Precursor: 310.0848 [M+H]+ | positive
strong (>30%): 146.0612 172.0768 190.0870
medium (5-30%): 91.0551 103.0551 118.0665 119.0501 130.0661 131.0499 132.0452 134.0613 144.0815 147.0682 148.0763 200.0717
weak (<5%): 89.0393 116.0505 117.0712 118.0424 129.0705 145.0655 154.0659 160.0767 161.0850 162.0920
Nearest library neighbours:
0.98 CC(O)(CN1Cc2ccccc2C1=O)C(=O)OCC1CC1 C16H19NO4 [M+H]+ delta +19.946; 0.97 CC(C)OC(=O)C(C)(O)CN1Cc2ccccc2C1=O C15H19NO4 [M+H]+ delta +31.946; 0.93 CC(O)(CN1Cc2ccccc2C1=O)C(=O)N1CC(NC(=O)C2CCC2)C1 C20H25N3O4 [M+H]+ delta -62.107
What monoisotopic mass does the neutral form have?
309.0768
Suggest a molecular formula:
C15H16ClNO4
What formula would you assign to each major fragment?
200.0717 C12H10NO2+; 190.0870 C11H12NO2+; 172.0768 C11H10NO+; 148.0763 C9H10NO+; 147.0682 C9H9NO+; 146.0612 C9H8NO+; 134.0613 C8H8NO+; 130.0661 C9H8N+
Canonical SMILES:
ClC(=C)COC(=O)C(C)(O)CN1Cc2ccccc2C1=O
MS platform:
Bruker timsTOF Pro 2
CE:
40 eV
CCS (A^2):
162.0
